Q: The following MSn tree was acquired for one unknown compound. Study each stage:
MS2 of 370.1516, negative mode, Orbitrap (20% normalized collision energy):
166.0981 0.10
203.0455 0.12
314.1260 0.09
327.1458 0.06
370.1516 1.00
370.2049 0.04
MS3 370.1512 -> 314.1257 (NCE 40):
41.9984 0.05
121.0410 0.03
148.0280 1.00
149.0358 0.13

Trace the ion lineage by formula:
C18H20N5O4- -(C3H4O)-> C15H16N5O3-
- Which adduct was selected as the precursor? [M-H]-
- Give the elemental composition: C18H21N5O4
- Report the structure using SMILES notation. Cc1noc(C2CCN(C(=O)Nc3ccc4c(c3)NC(=O)C(C)O4)CC2)n1
